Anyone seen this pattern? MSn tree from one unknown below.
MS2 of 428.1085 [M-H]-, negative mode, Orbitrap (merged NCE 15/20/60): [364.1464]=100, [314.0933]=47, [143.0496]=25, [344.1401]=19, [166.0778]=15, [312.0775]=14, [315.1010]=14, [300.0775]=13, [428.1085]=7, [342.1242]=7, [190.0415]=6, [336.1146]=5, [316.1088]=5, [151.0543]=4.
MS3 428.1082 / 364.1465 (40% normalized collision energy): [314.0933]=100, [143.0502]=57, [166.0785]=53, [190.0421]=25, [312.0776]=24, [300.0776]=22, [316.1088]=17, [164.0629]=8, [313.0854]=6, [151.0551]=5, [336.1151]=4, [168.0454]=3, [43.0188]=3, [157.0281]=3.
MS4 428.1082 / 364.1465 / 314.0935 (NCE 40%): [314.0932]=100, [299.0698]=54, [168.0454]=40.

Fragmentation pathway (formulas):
C21H19FN3O4S-, minus O2S gives C21H19FN3O2-, minus C2H7F gives C19H12N3O2-
{"formula": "C21H20FN3O4S", "smiles": "CCOc1ccc2ccccc2c1C(=O)Nc1cc2c(cc1F)N(C)S(=O)(=O)N2C"}
